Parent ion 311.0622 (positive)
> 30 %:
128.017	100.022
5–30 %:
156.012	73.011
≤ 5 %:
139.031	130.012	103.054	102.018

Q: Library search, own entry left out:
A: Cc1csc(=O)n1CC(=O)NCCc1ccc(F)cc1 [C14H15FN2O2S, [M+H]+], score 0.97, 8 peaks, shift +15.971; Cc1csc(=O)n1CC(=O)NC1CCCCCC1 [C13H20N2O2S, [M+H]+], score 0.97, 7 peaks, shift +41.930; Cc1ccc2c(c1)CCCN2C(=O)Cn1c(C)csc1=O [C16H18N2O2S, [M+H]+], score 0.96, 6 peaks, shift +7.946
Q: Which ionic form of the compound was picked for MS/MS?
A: [M+H]+
Q: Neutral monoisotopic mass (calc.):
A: 310.0543
Q: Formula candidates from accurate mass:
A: C14H15ClN2O2S (+2.1 ppm), C9H15FN4O3S2 (-6.6 ppm), C10H19N2O3PS2 (-8.2 ppm), C13H12FN2O4P (+9.8 ppm); 84 CHNOPSFCl formulas within 10 ppm
Q: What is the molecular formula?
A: C14H15ClN2O2S
Q: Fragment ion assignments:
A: 156.012 C6H6NO2S+, 128.017 C5H6NOS+, 100.022 C4H6NS+
Q: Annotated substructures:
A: amide, benzene ring, thiazole, aryl chloride
Q: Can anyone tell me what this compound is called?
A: N-[2-(3-chlorophenyl)ethyl]-2-(4-methyl-2-oxo-2,3-dihydro-1,3-thiazol-3-yl)acetamide
Q: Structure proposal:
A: Cc1csc(=O)n1CC(=O)NCCc1cccc(Cl)c1
Q: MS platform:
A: Bruker timsTOF Pro 2
Q: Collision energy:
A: 40 eV
Q: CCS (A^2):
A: 163.1
